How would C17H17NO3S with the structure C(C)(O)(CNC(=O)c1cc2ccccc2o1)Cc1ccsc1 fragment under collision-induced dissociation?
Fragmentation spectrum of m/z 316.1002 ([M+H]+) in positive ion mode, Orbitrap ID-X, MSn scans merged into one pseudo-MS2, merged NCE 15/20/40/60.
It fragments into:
mz,intensity,formula
44.9794,11,
51.0229,3,C4H3+
53.0386,9,C4H5+
58.9949,12,
63.0228,8,
77.0385,12,C6H5+
78.0464,5,
89.0384,61,C7H5+
91.0541,10,C7H7+
93.0698,10,
95.0491,7,
97.0105,53,C5H5S+
103.0541,11,C8H7+
104.0619,5,
122.0184,3,C7H6S+
135.0262,5,C8H7S+
137.0418,100,C8H9S+
145.0283,71,C9H5O2+
174.0549,27,C10H8NO2+
298.0894,59,C17H16NO2S+
